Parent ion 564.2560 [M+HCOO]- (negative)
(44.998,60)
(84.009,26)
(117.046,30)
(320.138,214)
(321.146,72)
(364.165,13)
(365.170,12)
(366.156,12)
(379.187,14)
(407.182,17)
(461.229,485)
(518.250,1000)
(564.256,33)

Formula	C27H33N7O4
Fragments	518.250 C27H32N7O4-; 461.229 C25H29N6O3-; 44.998 CHO2-
Rdbe	15
Smiles	CNC(=O)Nc1ccc(-c2nc(N3CC4CCC(C3)O4)c3cnn(C4CCC5(CC4)OCCO5)c3n2)cc1
Instrument	Orbitrap ID-X, MSn scans merged into one pseudo-MS2
Collision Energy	merged NCE 15/20/40/60
